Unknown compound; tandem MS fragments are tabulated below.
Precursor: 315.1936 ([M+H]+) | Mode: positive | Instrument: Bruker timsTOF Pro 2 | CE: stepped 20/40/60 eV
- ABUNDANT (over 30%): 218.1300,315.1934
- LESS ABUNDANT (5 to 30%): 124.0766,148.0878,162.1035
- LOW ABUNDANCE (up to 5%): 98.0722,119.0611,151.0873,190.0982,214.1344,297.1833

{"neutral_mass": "314.1855", "precursor_ion": "C16H23N6O+", "fragments": "218.1300 C12H16N3O+; 162.1035 C9H12N3+; 148.0878 C8H10N3+", "formula": "C16H22N6O", "rdbe": "9", "groups": "alcohol; aniline nitrogen; piperidine; pyrimidine", "smiles": "Cn1cnnc1CC1(O)CCCN(c2ccnc(C3CC3)n2)C1", "name": "1-(2-cyclopropylpyrimidin-4-yl)-3-[(4-methyl-4H-1,2,4-triazol-3-yl)methyl]piperidin-3-ol"}
